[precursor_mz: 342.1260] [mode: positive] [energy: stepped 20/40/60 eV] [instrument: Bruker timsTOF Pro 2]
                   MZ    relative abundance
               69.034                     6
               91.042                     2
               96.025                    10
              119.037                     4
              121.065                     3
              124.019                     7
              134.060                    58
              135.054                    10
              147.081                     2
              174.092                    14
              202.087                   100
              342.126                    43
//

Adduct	[M+H]+
Neutral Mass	341.1176
Candidate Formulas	C12H24ClN3O4S (+3.3 ppm), C18H16FN3O3 (+3.4 ppm), C14H25Cl2NO4 (+7.8 ppm); 64 CHNOPSFCl formulas within 10 ppm
Formula	C18H16FN3O3
Fragments	174.092 C11H12NO+, 134.060 C8H8NO+, 96.025 C5H3FN+
Smiles	COc1ccc(-c2nc(CCNC(=O)c3cncc(F)c3)co2)cc1
